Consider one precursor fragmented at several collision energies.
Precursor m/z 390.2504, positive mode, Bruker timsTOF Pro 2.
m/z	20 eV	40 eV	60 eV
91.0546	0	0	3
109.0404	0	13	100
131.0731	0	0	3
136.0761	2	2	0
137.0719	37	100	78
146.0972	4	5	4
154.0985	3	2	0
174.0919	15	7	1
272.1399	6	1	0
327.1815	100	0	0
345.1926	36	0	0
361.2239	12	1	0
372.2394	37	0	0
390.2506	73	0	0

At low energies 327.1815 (C18H23N4O2+) dominates the spectrum; 109.0404 (C5H5N2O+) does so at high energies.
1. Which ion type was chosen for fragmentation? [M+H]+
2. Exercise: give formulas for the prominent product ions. 372.2394 C20H30N5O2+; 361.2239 C19H29N4O3+; 345.1926 C18H25N4O3+; 327.1815 C18H23N4O2+; 174.0919 C11H12NO+; 137.0719 C7H9N2O+; 109.0404 C5H5N2O+
3. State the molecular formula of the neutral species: C20H31N5O3
4. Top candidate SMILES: CCn1cc(C(=O)NCC23CC(C(=O)N(C)C)(C2)C2(CCNCC2)O3)c(C)n1
